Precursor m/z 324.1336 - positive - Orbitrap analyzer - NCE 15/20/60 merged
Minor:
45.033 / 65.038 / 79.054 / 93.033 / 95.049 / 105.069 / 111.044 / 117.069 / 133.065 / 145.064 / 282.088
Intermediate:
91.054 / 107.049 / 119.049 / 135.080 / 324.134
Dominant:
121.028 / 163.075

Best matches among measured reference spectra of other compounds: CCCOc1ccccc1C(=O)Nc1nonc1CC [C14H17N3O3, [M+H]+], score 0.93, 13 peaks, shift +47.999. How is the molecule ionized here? [M+H]+. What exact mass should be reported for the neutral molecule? 323.1270. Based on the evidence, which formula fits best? C18H17N3O3. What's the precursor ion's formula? C18H18N3O3+. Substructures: amide; benzene ring. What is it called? N-(4-phenyl-1,2,5-oxadiazol-3-yl)-2-propoxybenzamide. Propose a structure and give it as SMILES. c1cccc(OCCC)c1C(=O)Nc1nonc1-c1ccccc1.
